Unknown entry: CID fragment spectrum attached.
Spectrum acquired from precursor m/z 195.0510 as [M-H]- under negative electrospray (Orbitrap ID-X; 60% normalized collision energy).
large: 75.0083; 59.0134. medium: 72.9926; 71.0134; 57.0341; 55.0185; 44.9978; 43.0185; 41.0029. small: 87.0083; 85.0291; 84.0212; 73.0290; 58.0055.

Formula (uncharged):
C6H12O7
Q: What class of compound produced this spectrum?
Organic oxygen compounds > Organooxygen compounds > Carbohydrates and carbohydrate conjugates
SMILES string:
C(=O)(O)C(O)C(O)C(O)C(O)CO
What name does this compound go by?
gluconic acid
